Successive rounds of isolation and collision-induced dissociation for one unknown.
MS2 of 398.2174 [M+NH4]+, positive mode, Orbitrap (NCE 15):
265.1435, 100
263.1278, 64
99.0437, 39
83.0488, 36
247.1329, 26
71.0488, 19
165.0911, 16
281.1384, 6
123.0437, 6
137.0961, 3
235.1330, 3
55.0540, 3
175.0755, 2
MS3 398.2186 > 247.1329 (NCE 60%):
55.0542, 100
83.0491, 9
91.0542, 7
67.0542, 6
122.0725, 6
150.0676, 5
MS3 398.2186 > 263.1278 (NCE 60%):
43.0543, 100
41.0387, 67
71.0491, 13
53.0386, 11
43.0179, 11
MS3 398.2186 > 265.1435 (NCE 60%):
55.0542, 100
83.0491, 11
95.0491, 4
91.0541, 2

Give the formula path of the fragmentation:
C20H32NO7+ -(C5H13NO4)-> C15H19O3+
C20H32NO7+ -(C5H13NO3)-> C15H19O4+
C20H32NO7+ -(C5H11NO3)-> C15H21O4+
Q: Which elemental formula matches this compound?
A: C20H28O7
Q: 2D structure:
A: CC=C(C)C(=O)OC1C=C(CO)C(=O)C(OC(=O)C(C)=CCO)C1C(C)C
Q: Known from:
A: Sphaeranthus confertifolius
